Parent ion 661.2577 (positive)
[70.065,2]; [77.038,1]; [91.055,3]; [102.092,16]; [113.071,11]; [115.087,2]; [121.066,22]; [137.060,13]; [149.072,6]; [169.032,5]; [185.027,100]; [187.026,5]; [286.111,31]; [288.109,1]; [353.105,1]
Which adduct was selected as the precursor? [2M+H]+
Which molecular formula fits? C14H22N2O5S
Formula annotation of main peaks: 286.111 C13H20NO4S+, 185.027 C8H9O3S+, 121.066 C8H9O+, 113.071 C5H9N2O+, 102.092 C5H12NO+
Structure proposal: COCCN(C(C)C(N)=O)S(=O)(=O)c1ccc(OC)c(C)c1
MS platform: Bruker timsTOF Pro 2
CE: 60 eV
CCS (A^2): 254.2
